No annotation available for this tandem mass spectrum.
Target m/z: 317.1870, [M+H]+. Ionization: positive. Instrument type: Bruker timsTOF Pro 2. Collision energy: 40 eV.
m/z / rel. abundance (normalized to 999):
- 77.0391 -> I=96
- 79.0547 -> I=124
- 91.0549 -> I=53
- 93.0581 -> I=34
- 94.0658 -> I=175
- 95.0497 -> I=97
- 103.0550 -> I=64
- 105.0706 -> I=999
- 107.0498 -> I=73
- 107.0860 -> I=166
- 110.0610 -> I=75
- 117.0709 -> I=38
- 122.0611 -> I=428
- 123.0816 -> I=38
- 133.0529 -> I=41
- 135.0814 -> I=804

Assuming [M+H]+, subtracting the adduct gives 317.1870 - 1.0073 = 316.1797 Da for the neutral.
10 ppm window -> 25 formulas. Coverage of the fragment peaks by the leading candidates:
C11H24N8OS +1.1 ppm, 100%
C18H24N2O3 +3.3 ppm, 100%
C12H25N6O2P +6.5 ppm, 100%
C11H21FN8O2 +8.1 ppm, 100%
C13H22F2N6O -8.2 ppm, 100%
Tied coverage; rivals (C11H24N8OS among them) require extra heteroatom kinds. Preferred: C18H24N2O3, +3.3 ppm, RDBE 8.
Can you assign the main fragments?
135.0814 C9H11O+, loss of C9H14N2O2
122.0611 C7H8NO+, loss of C11H17NO2
107.0860 C8H11+, loss of C10H14N2O3
105.0706 C8H9+, loss of C10H16N2O3
94.0658 C6H8N+, loss of C12H17NO3
Putative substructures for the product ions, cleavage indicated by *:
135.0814 *COc1cc(C)cc(C)c1
122.0611 *C(c1ccco1)N(C)C
107.0860 *c1cc(C)cc(C)c1
105.0706 *c1cc(C)cc(C)c1
Record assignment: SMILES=Cc1cc(C)cc(OCC(=O)NCC(c2ccco2)N(C)C)c1; formula=C18H24N2O3
